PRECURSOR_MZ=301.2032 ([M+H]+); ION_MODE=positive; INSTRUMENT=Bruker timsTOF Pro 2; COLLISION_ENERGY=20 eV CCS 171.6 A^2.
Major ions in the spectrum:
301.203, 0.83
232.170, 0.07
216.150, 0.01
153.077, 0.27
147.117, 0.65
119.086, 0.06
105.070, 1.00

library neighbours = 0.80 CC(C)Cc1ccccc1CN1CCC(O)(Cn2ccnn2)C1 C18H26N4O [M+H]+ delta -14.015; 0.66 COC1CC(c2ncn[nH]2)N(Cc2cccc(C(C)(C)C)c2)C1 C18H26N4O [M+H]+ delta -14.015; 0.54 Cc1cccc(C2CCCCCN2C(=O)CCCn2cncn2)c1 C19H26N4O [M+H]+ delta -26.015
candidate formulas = C14H25FN4O2 (-0.8 ppm), C17H24N4O (+3.0 ppm), C14H28N4OS (-8.2 ppm); 11 CHNOPSFCl formulas within 10 ppm
formula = C17H24N4O
rdbe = 8
smiles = c1(C2COCCN2Cc2ccccc2CC(C)C)nc[nH]n1
